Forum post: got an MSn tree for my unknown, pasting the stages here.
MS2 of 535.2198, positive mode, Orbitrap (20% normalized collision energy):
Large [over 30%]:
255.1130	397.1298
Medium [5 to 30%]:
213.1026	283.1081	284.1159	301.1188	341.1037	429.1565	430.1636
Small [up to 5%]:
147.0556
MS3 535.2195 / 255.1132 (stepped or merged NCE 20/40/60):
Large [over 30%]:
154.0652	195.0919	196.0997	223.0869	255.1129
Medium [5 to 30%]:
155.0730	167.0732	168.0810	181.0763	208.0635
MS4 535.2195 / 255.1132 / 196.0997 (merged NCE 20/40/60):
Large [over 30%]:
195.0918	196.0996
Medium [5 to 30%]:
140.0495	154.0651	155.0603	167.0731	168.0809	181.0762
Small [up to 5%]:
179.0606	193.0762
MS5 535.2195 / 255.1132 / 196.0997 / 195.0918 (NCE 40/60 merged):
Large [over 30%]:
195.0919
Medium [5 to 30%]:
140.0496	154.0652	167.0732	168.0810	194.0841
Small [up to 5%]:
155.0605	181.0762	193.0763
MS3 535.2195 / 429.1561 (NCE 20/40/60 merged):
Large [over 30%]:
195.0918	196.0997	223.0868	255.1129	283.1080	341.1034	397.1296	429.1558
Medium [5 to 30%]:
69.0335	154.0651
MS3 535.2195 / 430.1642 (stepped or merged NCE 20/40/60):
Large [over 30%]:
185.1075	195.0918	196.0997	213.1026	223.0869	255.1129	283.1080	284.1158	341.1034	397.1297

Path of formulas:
C28H31N4O7+, minus C13H16N2O5 gives C15H15N2O2+, minus C2H3O2 gives C13H12N2+, minus H gives C13H11N2+
C28H31N4O7+, minus C4H10O3 gives C24H21N4O4+
1. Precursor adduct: [M+H]+
2. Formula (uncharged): C28H30N4O7
3. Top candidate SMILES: C12N(C(=O)C(C)(C)N1O)c1ccccc1C2(CC(C(=O)OC)n1cnc2ccccc2c1=O)OC(=O)C(C)C
